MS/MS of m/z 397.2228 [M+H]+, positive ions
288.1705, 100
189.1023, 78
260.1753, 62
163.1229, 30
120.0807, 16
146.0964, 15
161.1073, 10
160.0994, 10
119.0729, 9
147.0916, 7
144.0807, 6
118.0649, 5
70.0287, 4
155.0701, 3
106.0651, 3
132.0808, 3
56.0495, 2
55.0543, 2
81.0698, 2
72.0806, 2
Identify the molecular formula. C22H28N4O3
Assign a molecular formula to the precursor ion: C22H29N4O3+
Annotate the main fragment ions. 288.1705 C16H22N3O2+; 260.1753 C15H22N3O+; 189.1023 C11H13N2O+; 163.1229 C10H15N2+; 120.0807 C8H10N+
Functional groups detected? amide, phenol, aniline nitrogen, urea, benzene ring, piperazine
Candidate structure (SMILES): CC(C)C(NC(=O)N1CCN(c2ccccc2)CC1)C(=O)Nc1ccc(O)cc1
Which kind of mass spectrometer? Orbitrap ID-X
Energy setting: NCE 15/20/60 merged
